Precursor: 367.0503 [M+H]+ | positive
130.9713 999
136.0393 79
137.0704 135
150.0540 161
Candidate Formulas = C10H10N10O2S2 (+0.2 ppm), C17H7F5N2O2 (+0.7 ppm), C16H15ClN2O4S (-3.0 ppm), C9H6F4N8O4 (-4.9 ppm); 172 CHNOPSFCl formulas within 10 ppm
Formula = C16H15ClN2O4S
Precursor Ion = C16H16ClN2O4S+
Fragments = 150.0540 C8H8NO2+; 136.0393 C7H6NO2+; 130.9713 C5H4ClS+
Groups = amide; lactam; benzene ring; thiophene; aryl chloride
Smiles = c1ccc(OCC(=O)N(C)Cc2ccc(Cl)s2)c2c1OCC(=O)N2
Instrument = Bruker timsTOF Pro 2
Collision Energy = 40 eV
Ccs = 200.6
